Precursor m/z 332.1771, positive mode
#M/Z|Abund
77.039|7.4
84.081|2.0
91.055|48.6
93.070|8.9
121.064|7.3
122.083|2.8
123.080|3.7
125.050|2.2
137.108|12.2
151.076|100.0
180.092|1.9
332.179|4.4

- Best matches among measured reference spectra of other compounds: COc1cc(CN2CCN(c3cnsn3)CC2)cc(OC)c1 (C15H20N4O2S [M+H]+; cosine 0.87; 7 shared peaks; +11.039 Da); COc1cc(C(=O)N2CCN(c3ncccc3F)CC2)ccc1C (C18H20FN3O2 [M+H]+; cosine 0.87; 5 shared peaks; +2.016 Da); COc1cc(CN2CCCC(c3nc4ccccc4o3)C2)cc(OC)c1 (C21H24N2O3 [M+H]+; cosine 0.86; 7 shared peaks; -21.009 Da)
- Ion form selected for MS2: [M+H]+
- Mass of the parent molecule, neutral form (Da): 331.1696
- Formula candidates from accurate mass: C18H22FN3O2 (+0.7 ppm), C11H22FN9S (-1.4 ppm), C21H21N3O (+4.1 ppm); 34 CHNOPSFCl formulas within 10 ppm
- Neutral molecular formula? C18H22FN3O2
- Top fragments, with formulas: 151.076 C9H11O2+, 123.080 C8H11O+, 121.064 C8H9O+, 93.070 C7H9+, 91.055 C7H7+
- Any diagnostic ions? 91.055 = benzyl/tropylium
- Write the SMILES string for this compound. COc1cccc(OC)c1CNC1CCN(c2ncccc2F)C1
- Substance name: N-[(2,6-dimethoxyphenyl)methyl]-1-(3-fluoropyridin-2-yl)pyrrolidin-3-amine
- Instrument: Bruker timsTOF Pro 2
- Which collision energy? stepped 20/40/60 eV
- CCS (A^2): 173.3
